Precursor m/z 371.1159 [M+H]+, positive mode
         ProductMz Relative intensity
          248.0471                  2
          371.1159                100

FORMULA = C20H19ClN2O3
PRECURSOR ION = C20H20ClN2O3+
SMILES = COc1ccc(NC(=O)c2ccc(NC3=C(C)C(=O)CC3)c(Cl)c2)cc1
INSTRUMENT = Orbitrap ID-X
COLLISION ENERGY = 20% (normalized)
